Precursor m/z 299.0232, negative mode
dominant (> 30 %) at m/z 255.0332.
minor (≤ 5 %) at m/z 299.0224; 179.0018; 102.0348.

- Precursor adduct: [M-H]-
- Formulas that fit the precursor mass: C15H9ClN2O3 (+1.0 ppm), C9H4N10OS (+4.8 ppm), C9H9F4N2O3P (+5.9 ppm), C8H11F2N2O6P (-6.0 ppm), C10H15ClF2N2S2 (-9.5 ppm); 70 CHNOPSFCl formulas within 10 ppm
- What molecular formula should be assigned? C15H9ClN2O3
- For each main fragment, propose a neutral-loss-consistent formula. 255.0332 C14H8ClN2O-, 179.0018 C8H4ClN2O-
- Best-matching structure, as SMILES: O=C(O)c1ccccc1-c1nnc(-c2ccccc2Cl)o1
- What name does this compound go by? 2-[5-(2-chlorophenyl)-1,3,4-oxadiazol-2-yl]benzoic acid
- Instrument: Bruker timsTOF Pro 2
- Energy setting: stepped 20/40/60 eV
- Collision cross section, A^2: 228.9
